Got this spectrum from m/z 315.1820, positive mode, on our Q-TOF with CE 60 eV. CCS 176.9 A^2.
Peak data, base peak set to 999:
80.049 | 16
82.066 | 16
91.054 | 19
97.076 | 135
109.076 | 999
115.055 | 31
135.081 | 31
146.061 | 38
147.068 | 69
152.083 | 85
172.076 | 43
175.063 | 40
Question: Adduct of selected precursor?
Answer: [M+H]+
Question: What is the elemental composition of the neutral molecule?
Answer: C17H22N4O2
Question: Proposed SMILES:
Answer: COc1ccc2c(c1)CN(C(=O)NCc1cnn(C)c1C)CC2
Question: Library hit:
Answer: N-[(1,5-dimethyl-1H-pyrazol-4-yl)methyl]-7-methoxy-1,2,3,4-tetrahydroisoquinoline-2-carboxamide
